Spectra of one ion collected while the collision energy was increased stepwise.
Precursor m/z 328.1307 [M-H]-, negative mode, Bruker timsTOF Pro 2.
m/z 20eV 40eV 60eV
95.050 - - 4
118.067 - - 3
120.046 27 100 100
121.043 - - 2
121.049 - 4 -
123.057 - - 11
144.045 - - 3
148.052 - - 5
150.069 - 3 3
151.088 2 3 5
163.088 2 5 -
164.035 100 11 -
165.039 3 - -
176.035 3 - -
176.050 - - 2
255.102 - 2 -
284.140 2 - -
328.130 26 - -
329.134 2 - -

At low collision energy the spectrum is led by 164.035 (C8H6NO3-); at high energy, 120.046 (C7H6NO-) takes over.
1. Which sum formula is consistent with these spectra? C17H19N3O4
2. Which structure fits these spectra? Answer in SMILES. CCc1n[nH]c(=O)c(CNC(=O)c2cccc(C(=O)O)c2)c1CC
